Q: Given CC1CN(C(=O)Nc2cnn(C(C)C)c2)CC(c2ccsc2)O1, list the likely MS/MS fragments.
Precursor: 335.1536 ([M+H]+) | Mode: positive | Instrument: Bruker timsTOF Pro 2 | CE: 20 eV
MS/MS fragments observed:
# High, 30-100%
335.154 [C16H23N4O2S+]	152.082 [C7H10N3O+]	184.079 [C9H14NOS+]
# Mid, 5-30%
293.107 [C13H17N4O2S+]	110.035 [C4H4N3O+]	166.069 [C9H12NS+]
# Low, 0-5%
86.060 [C4H8NO+]	275.097 [C13H15N4OS+]
Ion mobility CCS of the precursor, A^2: 185.8
